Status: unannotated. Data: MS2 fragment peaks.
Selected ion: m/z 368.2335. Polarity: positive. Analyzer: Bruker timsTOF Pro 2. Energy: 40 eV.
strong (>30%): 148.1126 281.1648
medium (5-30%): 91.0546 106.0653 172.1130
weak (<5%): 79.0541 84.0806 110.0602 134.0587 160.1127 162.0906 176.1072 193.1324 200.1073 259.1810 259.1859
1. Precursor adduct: [M+H]+
2. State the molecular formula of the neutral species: C22H29N3O2
3. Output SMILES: Cc1cnccc1OC1CCN(C(C(=O)NC(C)C)c2ccccc2)CC1
4. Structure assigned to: 2-{4-[(3-methylpyridin-4-yl)oxy]piperidin-1-yl}-2-phenyl-N-(propan-2-yl)acetamide
